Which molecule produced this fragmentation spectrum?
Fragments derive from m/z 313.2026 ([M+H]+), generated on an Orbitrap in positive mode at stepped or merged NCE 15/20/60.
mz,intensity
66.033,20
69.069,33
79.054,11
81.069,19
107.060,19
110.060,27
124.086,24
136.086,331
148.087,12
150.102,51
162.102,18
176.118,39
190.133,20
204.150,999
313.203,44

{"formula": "C18H24N4O", "groups": "aniline nitrogen, pyridine, piperidine, pyrimidine", "smiles": "Cc1cc(OCC2CCN(c3ncnc(C)c3C)CC2)ccn1"}
